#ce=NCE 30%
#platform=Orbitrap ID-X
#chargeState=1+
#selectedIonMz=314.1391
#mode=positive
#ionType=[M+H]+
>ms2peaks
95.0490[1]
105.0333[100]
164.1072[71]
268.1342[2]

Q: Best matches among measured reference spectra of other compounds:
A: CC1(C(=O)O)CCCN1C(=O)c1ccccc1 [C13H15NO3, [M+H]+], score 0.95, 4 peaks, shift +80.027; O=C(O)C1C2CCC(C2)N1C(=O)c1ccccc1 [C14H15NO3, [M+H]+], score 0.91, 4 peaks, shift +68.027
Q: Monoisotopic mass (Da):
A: 313.1314
Q: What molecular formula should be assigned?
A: C18H19NO4
Q: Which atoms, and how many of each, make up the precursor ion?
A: C18H20NO4+
Q: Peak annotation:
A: 164.1072 C10H14NO+; 105.0333 C7H5O+
Q: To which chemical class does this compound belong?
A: Carboxylic acids and derivatives / Amino acids, peptides, and analogues
Q: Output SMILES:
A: COc1ccccc1CC(C(=O)O)N(C)C(=O)c1ccccc1
